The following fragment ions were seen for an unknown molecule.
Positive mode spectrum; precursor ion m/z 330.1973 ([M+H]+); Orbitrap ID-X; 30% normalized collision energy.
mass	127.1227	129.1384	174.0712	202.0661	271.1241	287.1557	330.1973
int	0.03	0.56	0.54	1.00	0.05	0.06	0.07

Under [M+H]+, neutral M equals 330.1973 - 1.0073 = 329.1900 Da.
Elemental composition C19H24FN3O (-1.0 ppm, RDBE 9), picked from 11 formulas within 5 ppm.
Fragment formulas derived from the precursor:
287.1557 C17H20FN2O+, loss of C2H5N
271.1241 C16H16FN2O+, loss of C3H9N
202.0661 C12H9FNO+, loss of C7H16N2
174.0712 C11H9FN+, loss of C8H16N2O
129.1384 C7H17N2+, loss of C12H8FNO
Product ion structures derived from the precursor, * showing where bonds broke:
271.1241 *CCN(CC*)C(=O)Cc1cccn1-c1ccc(F)cc1
202.0661 *C(=O)Cc1cccn1-c1ccc(F)cc1
174.0712 *Cc1cccn1-c1ccc(F)cc1
129.1384 *N1CCN(CCC)CC1
The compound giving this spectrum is 2-[1-(4-FLUOROPHENYL)-1H-PYRROL-2-YL]-1-(4-PROPYLPIPERAZIN-1-YL)ETHAN-1-ONE, C19H24FN3O, SMILES CCCN1CCN(C(=O)Cc2cccn2-c2ccc(F)cc2)CC1.
